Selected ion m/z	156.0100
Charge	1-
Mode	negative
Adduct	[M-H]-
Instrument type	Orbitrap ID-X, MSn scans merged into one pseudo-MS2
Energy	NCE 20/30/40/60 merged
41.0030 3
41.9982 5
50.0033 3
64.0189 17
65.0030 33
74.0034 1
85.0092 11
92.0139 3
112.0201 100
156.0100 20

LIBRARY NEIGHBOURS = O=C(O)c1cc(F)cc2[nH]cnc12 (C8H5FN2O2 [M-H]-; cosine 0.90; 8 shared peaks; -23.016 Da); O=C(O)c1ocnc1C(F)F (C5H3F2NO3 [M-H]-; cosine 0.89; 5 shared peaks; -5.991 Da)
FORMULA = C6H4FNO3
FRAGMENTS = 112.0201 C5H3FNO-; 64.0189 C4H2N-; 41.9982 CNO-
DIAGNOSTIC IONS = 41.9982 = cyanate
NAME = 5-FLUORO-2-HYDROXYNICOTINIC ACID
SMILES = O=C(O)c1cc(F)c[nH]c1=O
